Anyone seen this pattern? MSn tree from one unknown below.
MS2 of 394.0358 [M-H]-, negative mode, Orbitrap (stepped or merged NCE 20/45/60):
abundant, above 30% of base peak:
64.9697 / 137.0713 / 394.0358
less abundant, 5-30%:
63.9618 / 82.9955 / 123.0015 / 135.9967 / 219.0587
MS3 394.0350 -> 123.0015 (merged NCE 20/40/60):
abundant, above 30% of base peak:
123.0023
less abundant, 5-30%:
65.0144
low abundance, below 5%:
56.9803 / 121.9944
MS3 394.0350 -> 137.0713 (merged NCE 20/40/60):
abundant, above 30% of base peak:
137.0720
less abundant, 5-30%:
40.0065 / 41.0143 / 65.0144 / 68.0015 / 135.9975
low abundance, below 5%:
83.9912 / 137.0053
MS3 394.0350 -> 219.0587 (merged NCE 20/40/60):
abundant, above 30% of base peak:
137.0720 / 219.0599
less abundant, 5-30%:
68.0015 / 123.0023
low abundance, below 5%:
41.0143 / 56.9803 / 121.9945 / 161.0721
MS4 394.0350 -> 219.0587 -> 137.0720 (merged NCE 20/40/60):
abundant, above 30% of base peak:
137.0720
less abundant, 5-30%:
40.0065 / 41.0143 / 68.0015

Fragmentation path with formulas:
C16H16N3O3S3- -(C11H13NO3S2)-> C5H3N2S-
C16H16N3O3S3- -(C9H7NO2S3)-> C7H9N2O-
C16H16N3O3S3- -(C5H5NO2S2)-> C11H11N2OS- -(C4H2S)-> C7H9N2O-
Formula: C16H17N3O3S3
Smiles: O=S(=O)(NCc1cccs1)c1cc(-c2noc(C3CCCC3)n2)cs1
Name: 4-(5-CYCLOPENTYL-1,2,4-OXADIAZOL-3-YL)-N-[(THIOPHEN-2-YL)METHYL]THIOPHENE-2-SULFONAMIDE
